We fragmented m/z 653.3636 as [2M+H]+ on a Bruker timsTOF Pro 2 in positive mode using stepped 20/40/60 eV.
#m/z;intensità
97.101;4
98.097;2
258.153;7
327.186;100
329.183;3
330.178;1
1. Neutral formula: C15H26N4O2S
2. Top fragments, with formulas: 97.101 C7H13+
3. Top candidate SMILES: O=S(=O)(CCC1CCCC1)N1CCCC(Cn2cncn2)C1
